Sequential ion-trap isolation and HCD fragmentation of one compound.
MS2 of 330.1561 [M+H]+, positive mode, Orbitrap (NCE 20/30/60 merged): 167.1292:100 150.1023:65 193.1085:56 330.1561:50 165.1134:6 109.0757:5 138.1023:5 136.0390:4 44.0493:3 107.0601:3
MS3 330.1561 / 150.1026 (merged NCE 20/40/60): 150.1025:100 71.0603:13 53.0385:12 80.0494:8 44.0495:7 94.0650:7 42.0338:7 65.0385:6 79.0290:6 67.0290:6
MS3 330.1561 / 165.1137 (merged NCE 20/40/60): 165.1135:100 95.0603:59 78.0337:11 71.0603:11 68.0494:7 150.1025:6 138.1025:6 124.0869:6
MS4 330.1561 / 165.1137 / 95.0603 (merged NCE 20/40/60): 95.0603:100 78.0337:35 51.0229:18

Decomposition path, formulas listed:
C16H20N5O3+, minus C8H8N2O3 gives C8H12N3+
C16H20N5O3+, minus C8H7NO3 gives C8H13N4+, minus C3H6N2 gives C5H7N2+
- Anyone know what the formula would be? C16H19N5O3
- Molecular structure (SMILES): c12ccc(NC(=O)NCc3cc(C)nc(N(C)C)n3)cc1OCO2
